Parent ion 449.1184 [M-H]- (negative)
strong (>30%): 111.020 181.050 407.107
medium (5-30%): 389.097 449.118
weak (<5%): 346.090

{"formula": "C20H22N2O10", "fragments": "407.107 C18H19N2O9-, 389.097 C18H17N2O8-, 181.050 C9H9O4-, 111.020 C4H3N2O2-", "rdbe": "11", "np_class": "Carbohydrates / Nucleosides", "smiles": "COc1cc(O)cc(C)c1C(=O)OC1C(CO)OC(n2ccc(=O)[nH]c2=O)C1OC(C)=O", "name": "kipukasin B", "reported_from": "Aspergillus versicolor", "instrument": "Orbitrap ID-X", "collision_energy": "15% (normalized)"}
